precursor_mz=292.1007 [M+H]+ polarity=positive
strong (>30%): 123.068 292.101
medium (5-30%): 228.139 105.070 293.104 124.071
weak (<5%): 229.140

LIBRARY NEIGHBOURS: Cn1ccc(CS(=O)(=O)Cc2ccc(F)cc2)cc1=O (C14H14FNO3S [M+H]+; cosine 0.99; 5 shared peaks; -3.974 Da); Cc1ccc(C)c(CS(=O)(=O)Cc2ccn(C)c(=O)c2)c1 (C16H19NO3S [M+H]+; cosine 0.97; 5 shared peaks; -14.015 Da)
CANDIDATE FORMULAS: C15H15ClFN3 (-1.5 ppm), C15H17NO3S (+1.7 ppm), C9H17ClF3N3O2 (-9.3 ppm), C15H14FNO4 (+9.4 ppm); 31 CHNOPSFCl formulas within 10 ppm
FORMULA: C15H17NO3S
FRAGMENTS: 123.068 C7H9NO+, 105.070 C8H9+
RDBE: 8
SMILES: Cc1cccc(CS(=O)(=O)Cc2ccn(C)c(=O)c2)c1
NAME: 1-methyl-4-{[(3-methylphenyl)methanesulfonyl]methyl}-1,2-dihydropyridin-2-one
INSTRUMENT: Bruker timsTOF Pro 2
COLLISION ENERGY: 20 eV
CCS: 168.8
